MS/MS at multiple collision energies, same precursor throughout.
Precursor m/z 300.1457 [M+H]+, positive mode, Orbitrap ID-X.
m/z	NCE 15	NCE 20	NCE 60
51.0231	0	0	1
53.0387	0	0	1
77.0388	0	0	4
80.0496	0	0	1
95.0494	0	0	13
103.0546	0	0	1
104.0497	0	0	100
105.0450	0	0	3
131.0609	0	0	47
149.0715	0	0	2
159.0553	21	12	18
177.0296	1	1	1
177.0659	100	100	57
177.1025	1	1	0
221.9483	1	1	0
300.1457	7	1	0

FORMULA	C15H17N5O2
SMILES	CCc1noc(CN(C)C(=O)c2cc(C)cc3cn[nH]c23)n1
